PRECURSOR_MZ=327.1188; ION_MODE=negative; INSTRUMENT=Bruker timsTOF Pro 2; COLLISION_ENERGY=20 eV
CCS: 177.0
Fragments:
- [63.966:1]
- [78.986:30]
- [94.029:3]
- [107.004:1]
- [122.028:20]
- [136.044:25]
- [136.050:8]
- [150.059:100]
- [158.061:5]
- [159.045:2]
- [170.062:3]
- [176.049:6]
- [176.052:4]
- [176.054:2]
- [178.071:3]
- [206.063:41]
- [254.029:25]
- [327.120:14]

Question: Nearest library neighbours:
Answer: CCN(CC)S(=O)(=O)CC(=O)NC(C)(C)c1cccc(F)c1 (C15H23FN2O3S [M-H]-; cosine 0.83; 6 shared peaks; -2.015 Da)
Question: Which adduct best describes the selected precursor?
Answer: [M-H]-
Question: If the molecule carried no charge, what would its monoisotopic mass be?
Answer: 328.1257
Question: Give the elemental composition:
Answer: C15H21FN2O3S
Question: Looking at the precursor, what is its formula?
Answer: C15H20FN2O3S-
Question: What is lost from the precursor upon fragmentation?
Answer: C4H11N (diethylamine) to 254.029
Question: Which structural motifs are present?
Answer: amide; sulfonamide; benzene ring; aryl fluoride
Question: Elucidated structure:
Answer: O=S(=O)(CC(=O)NC1CC1c1ccccc1F)N(CC)CC
